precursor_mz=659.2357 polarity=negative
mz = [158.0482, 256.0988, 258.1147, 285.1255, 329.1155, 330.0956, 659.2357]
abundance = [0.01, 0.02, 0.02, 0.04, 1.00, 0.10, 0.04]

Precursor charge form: [2M-H]-. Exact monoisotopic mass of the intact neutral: 330.1216. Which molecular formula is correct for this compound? C17H18N2O5. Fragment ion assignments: 329.1155 C17H17N2O5-, 285.1255 C16H17N2O3-. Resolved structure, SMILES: Cc1cc(C2(NC(=O)c3cccc(C(=O)O)c3)CCOCC2)on1. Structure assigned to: 3-{[4-(3-methyl-1,2-oxazol-5-yl)oxan-4-yl]carbamoyl}benzoic acid. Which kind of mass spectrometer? Bruker timsTOF Pro 2. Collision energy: stepped 20/40/60 eV. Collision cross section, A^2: 253.8.
